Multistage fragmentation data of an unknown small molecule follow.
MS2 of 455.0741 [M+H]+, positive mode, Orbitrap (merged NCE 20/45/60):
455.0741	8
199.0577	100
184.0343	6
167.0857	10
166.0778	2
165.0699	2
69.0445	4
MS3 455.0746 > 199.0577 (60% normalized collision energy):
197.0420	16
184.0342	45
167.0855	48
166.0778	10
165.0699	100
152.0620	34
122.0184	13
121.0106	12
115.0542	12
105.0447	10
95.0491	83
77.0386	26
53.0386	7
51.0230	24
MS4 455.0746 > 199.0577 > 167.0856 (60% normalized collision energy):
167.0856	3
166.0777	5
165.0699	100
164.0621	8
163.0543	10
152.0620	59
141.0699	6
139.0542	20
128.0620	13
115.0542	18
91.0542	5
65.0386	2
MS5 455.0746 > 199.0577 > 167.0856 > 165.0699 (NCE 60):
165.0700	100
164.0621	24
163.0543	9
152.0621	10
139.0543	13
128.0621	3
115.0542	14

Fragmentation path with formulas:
C24H21Cl2N2OS+ -(C11H10Cl2N2O)-> C13H11S+ -(S)-> C13H11+ -(H2)-> C13H9+
Elemental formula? C24H20Cl2N2OS. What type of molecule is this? Aryl thioethers. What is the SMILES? Clc1ccc(C(Cn2ccnc2)OCc2ccc(Sc3ccccc3)cc2)c(Cl)c1. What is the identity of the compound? Fenticonazole.
